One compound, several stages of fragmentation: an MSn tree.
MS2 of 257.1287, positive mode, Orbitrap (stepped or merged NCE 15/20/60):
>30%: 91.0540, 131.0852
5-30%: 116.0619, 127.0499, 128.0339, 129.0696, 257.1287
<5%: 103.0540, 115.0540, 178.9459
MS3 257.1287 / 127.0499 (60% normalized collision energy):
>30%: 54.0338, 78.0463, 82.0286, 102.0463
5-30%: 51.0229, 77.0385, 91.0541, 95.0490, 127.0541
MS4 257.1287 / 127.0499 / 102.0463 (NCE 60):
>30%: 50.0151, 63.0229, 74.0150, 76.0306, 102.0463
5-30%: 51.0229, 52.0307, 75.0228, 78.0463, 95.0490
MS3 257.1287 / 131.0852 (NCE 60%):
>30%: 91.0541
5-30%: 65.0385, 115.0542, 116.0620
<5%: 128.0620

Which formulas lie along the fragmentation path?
C15H17N2O2+, minus C10H10 gives C5H7N2O2+
C15H17N2O2+, minus C5H6N2O2 gives C10H11+
The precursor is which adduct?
[M+H]+
Write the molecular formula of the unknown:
C15H16N2O2
Best-matching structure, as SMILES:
Cc1nc(C(=O)NC2CC(c3ccccc3)C2)co1
